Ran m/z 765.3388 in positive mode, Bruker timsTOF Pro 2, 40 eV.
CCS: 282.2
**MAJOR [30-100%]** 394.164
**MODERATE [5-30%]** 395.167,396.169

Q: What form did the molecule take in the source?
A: [2M+Na]+
Q: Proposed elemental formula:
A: C22H21N5O
Q: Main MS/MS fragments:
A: 394.164 C22H21N5NaO+
